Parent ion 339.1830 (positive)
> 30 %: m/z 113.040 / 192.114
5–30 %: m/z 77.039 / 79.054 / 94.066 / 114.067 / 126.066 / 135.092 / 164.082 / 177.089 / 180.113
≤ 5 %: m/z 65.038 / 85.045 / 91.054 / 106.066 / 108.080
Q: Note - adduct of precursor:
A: [M+H]+
Q: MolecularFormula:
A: C16H23FN4O3
Q: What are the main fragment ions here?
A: 192.114 C10H14N3O+, 180.113 C9H14N3O+, 177.089 C11H13O2+, 126.066 C5H8N3O+, 114.067 C4H8N3O+, 113.040 C6H6FO+, 79.054 C6H7+, 77.039 C6H5+
Q: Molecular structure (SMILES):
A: Cn1nc(C2CC(O)C(CNC(=O)C(F)=C3CCC3)C2)n(C)c1=O
Q: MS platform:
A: Bruker timsTOF Pro 2
Q: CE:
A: 40 eV
Q: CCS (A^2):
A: 178.7
